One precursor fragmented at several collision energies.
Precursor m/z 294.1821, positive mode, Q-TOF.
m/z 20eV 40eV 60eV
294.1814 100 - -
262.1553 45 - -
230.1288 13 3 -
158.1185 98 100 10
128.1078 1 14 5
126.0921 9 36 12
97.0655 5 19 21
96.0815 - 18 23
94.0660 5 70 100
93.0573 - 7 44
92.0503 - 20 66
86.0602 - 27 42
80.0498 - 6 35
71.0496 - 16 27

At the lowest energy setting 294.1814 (C15H24N3O3+) is the base peak; at the highest, 94.0660 (C6H8N+) is.
The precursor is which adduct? [M+H]+. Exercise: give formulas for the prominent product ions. 262.1553 C14H20N3O2+, 230.1288 C13H16N3O+, 158.1185 C8H16NO2+, 128.1078 C7H14NO+, 126.0921 C7H12NO+, 97.0655 C6H9O+, 96.0815 C6H10N+, 94.0660 C6H8N+. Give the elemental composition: C15H23N3O3. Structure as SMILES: COCC1CC(OC)CN1CC(=O)NCc1cccnc1.
